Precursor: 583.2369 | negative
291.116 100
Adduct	[2M-H]-
Neutral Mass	292.1223
Formula	C15H17FN2O3
Instrument	Bruker timsTOF Pro 2
Collision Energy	20 eV
Ccs	235.5
